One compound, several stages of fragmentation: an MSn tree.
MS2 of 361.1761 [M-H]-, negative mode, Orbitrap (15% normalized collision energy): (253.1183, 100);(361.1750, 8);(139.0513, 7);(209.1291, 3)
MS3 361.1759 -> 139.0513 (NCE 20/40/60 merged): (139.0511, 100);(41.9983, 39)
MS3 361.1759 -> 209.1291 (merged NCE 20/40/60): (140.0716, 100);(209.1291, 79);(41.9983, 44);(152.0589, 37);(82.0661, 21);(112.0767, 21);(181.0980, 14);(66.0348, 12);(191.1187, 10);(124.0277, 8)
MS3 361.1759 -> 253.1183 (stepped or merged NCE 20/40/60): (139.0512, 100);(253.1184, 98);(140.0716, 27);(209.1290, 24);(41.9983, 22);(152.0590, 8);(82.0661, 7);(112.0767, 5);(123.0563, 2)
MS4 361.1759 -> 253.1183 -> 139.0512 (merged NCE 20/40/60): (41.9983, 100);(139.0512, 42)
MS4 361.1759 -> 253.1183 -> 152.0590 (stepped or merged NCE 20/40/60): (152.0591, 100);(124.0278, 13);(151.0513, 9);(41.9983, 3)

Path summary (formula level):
C19H25N2O5- -(C13H18O3)-> C6H7N2O2-
C19H25N2O5- -(C8H8O3)-> C11H17N2O2-
C19H25N2O5- -(C7H8O)-> C12H17N2O4- -(C6H10O2)-> C6H7N2O2-
C19H25N2O5- -(C7H8O)-> C12H17N2O4- -(C5H9O2)-> C7H8N2O2-
{"formula": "C19H26N2O5", "smiles": "C(C(C)C)C(NC(=O)C1CCCN1C(=O)OCc1ccccc1)C(=O)O", "name": "Prolylleucine"}
